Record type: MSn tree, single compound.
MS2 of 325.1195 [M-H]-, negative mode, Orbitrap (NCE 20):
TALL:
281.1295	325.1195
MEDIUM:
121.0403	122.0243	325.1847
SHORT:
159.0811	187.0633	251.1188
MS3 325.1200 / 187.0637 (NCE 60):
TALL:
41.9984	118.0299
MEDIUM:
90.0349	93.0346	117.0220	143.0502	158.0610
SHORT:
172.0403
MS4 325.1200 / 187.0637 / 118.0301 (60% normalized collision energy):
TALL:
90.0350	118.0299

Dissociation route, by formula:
C18H17N2O4-, minus C7H8NO2 gives C11H9NO2-, minus C4H5O gives C7H4NO-
Chemical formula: C18H18N2O4
Which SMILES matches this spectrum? COc1ccc(C(NC(=O)c2cc(C(=O)O)ccn2)C2CC2)cc1
